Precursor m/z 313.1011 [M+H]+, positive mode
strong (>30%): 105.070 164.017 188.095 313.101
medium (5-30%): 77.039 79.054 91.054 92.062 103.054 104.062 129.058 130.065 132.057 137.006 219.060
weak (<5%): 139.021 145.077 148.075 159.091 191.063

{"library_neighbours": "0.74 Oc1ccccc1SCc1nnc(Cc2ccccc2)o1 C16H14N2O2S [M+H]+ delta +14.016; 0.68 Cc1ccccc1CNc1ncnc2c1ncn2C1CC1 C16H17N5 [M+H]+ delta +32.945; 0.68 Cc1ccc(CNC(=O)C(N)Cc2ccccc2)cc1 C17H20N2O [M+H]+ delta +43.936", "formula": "C17H16N2O2S", "smiles": "Cc1ccccc1Cc1nnc(CSc2ccccc2O)o1", "name": "2-[({5-[(2-methylphenyl)methyl]-1,3,4-oxadiazol-2-yl}methyl)sulfanyl]phenol", "instrument": "Bruker timsTOF Pro 2", "collision_energy": "stepped 20/40/60 eV", "ccs": "168.0"}
